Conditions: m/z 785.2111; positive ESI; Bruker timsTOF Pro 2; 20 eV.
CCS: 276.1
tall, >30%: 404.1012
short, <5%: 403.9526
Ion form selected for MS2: [2M+Na]+
Exact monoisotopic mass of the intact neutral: 381.1123
Elemental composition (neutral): C17H21Cl2N5O
Top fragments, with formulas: 404.1012 C17H21Cl2N5NaO+
